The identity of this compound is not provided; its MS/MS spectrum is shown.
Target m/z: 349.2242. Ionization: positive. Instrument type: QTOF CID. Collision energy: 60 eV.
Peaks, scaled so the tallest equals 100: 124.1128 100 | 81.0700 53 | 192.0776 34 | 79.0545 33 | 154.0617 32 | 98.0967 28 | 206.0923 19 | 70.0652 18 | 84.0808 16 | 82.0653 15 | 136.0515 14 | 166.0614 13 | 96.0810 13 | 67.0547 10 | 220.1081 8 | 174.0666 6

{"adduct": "[M+H]+", "formula": "C18H28N4O3", "smiles": "CCOC(=O)c1cnc(NC2CCN(C3CCOCC3)CC2)nc1C"}
